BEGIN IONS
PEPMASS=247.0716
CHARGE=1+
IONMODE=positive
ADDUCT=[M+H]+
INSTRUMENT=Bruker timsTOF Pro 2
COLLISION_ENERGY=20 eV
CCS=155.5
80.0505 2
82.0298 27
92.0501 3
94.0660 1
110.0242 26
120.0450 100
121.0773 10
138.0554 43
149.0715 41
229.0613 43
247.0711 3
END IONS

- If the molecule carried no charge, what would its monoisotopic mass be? 246.0641
- Formula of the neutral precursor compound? C12H10N2O4
- What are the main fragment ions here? 229.0613 C12H9N2O3+, 138.0554 C7H8NO2+, 120.0450 C7H6NO+
- Name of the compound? 4-[2-(1,2-oxazol-3-yl)acetamido]benzoic acid
- Output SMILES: O=C(Cc1ccon1)Nc1ccc(C(=O)O)cc1
